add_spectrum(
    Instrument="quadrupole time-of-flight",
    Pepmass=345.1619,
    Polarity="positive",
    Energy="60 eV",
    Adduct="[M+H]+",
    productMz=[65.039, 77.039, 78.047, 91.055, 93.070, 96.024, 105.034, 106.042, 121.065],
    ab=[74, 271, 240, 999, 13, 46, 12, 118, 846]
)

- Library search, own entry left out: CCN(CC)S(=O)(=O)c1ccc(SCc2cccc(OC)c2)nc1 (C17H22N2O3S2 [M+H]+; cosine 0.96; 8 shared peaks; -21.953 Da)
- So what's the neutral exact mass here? 344.1536
- Molecular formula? C19H21FN2O3
- Assign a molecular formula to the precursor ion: C19H22FN2O3+
- Interpreted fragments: 106.042 C7H6O+, 96.024 C5H3FN+, 91.055 C7H7+, 78.047 C6H6+, 77.039 C6H5+, 65.039 C5H5+
- Compound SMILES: COc1cccc(CN(CC2CCCO2)C(=O)c2ccc(F)cn2)c1
